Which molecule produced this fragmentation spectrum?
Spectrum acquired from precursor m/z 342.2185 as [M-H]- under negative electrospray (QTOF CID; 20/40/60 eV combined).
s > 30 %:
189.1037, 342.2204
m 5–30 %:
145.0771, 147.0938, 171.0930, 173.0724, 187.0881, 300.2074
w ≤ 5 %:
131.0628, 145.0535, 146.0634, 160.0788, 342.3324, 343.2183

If [M-H]- is correct, the neutral compound is 342.2185 + 1.0073 = 343.2258 Da.
Searched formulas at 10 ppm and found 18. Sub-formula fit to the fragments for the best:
C20H29N3O2 -0.6 ppm, 95%
C15H30ClN7 +1.9 ppm, 86%
C18H34NO3P -5.4 ppm, 86%
C19H34ClNO2 -5.9 ppm, 86%
C16H25N9 +7.2 ppm, 93%
The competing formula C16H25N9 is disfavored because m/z 160.0788, explained by C20H29N3O2 as C10H10NO-, is not a subformula ion of it.
C20H29N3O2 accounts for the largest share of fragment intensity and is selected (-0.6 ppm, RDBE 8).
Interpreting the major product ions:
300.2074 C18H26N3O-, loss of ketene (C2H2O)
189.1037 C11H13N2O-, loss of C9H15NO
187.0881 C11H11N2O-, loss of C9H17NO
173.0724 C10H9N2O-, loss of C10H19NO
171.0930 C11H11N2-, loss of C9H17NO2
160.0788 C10H10NO-, loss of C10H18N2O
147.0938 C9H11N2-, loss of C11H17NO2
145.0771 C9H9N2-, loss of C11H19NO2
Bond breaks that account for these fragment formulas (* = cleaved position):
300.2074 *Nc1cccc2c1CCN(C(=O)NC1CCCCCCC1)C2
189.1037 *N1CCc2c(cccc2NC(C)=O)C1
187.0881 *N1CCc2c(cccc2NC(C)=O)C1
147.0938 *Nc1cccc2c1CCN(*)C2
Formula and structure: C20H29N3O2; CC(=O)Nc1cccc2c1CCN(C(=O)NC1CCCCCCC1)C2
